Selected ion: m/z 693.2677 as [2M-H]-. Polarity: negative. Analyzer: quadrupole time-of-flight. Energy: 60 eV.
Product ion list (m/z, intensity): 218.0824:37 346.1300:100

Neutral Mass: 347.1369
Precursor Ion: C36H41N2O12-
Fragments: 346.1300 C18H20NO6-, 218.0824 C12H12NO3-
Formula: C18H21NO6
Rdbe: 9
Groups: carboxylic acid, amide, alcohol, benzene ring, piperidine
Smiles: O=C(C1CC1c1ccc2c(c1)OCCO2)N1CCC(O)(C(=O)O)CC1
Name: 1-[2-(2,3-dihydro-1,4-benzodioxin-6-yl)cyclopropanecarbonyl]-4-hydroxypiperidine-4-carboxylic acid
